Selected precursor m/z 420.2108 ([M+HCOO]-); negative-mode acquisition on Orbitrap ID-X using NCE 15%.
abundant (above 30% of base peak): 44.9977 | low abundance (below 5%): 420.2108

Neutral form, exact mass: 375.2134
Deduce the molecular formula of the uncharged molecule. C18H28F3N3O2
Q: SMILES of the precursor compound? O=C(NCC1CC1)C1CCCN(CC(=O)N2CCCC(C(F)(F)F)C2)C1
